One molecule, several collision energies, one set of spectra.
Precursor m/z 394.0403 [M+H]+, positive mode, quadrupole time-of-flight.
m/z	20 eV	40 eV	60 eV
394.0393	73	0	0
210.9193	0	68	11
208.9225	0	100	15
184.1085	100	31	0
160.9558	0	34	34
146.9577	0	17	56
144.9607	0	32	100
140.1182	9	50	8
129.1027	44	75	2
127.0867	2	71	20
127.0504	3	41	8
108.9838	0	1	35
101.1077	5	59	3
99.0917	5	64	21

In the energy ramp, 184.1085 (C8H14N3O2+) starts as the base peak and 144.9607 (C6H3Cl2+) ends as it.
Fragments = 208.9225 C6H3Cl2O2S+; 184.1085 C8H14N3O2+; 144.9607 C6H3Cl2+; 140.1182 C7H14N3+; 129.1027 C6H13N2O+; 127.0867 C6H11N2O+; 127.0504 C5H7N2O2+; 108.9838 C6H2Cl+
Formula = C14H17Cl2N3O4S
Smiles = CN1CCCN(C(=O)CNS(=O)(=O)c2c(Cl)cccc2Cl)CC1=O
Name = 2,6-dichloro-N-[2-(4-methyl-3-oxo-1,4-diazepan-1-yl)-2-oxoethyl]benzene-1-sulfonamide
